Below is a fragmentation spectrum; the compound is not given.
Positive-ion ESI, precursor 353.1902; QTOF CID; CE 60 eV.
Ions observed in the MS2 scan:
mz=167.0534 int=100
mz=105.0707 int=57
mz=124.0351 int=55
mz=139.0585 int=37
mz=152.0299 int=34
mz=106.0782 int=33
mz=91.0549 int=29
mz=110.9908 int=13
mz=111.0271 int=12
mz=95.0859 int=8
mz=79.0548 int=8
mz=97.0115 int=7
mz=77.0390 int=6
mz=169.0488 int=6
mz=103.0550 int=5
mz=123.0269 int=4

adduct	[M+H]+
neutral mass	352.1821
precursor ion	C18H29N2O3S+
fragments	167.0534 C9H11OS+; 152.0299 C8H8OS+; 139.0585 C8H11S+; 124.0351 C7H8S+; 110.9908 C5H3OS+
formula	C18H28N2O3S
rdbe	6
groups	amide, methoxy, piperidine, thiophene
smiles	O(C)CCC(=O)N1CCC(NC(=O)c2ccc(C(C)(C)C)s2)CC1
